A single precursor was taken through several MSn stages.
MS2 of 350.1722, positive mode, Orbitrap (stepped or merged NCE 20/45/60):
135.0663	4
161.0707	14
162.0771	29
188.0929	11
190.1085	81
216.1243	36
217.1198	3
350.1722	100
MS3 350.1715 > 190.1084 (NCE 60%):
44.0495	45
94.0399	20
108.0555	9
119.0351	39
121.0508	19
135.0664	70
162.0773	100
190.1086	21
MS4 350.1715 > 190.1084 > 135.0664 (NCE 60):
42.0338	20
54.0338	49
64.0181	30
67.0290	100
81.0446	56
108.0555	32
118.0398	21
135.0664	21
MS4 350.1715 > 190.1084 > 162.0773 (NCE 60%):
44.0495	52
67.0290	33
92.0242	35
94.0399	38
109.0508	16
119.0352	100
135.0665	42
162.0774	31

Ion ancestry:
C18H20N7O+ -(C9H8N2O)-> C9H12N5+ -(C3H5N)-> C6H7N4+
C18H20N7O+ -(C9H8N2O)-> C9H12N5+ -(C2H4)-> C7H8N5+
Q: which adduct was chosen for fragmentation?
[M+H]+
Formula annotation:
C18H19N7O
Give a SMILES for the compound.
CCn1cnc2c(N3CCN(c4nc5ccccc5o4)CC3)ncnc21
Compound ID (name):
6-[4-(1,3-benzoxazol-2-yl)piperazin-1-yl]-9-ethyl-9H-purine
